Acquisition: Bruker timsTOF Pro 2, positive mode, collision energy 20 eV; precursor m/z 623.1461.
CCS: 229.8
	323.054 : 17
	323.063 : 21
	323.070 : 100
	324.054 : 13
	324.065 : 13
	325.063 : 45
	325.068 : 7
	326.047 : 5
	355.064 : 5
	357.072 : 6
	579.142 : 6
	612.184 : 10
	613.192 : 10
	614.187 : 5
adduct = [2M+Na]+
neutral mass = 300.0778
formula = C15H13ClN4O
